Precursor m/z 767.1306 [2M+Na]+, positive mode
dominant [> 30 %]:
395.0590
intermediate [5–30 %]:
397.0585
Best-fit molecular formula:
C19H17ClN2O2S
Which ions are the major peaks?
395.0590 C19H17ClN2NaO2S+
Which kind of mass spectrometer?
Bruker timsTOF Pro 2
Energy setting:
stepped 20/40/60 eV
Collision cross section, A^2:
257.6
